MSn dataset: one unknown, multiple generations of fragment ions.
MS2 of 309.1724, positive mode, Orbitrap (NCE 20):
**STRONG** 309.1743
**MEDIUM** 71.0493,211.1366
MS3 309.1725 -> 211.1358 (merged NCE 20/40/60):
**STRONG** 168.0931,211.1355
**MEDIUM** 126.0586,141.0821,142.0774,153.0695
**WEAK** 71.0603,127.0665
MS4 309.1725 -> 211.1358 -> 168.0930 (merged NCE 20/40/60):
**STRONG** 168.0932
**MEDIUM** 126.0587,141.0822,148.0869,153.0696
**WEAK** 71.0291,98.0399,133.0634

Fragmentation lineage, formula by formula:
C15H22FN4O2+ -(C5H6O2)-> C10H16FN4+ -(C2H5N)-> C8H11FN3+
Adduct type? [M+H]+. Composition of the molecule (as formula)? C15H21FN4O2. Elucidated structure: CCc1ncnc(N2CCN(C(=O)C3CCCO3)CC2)c1F.
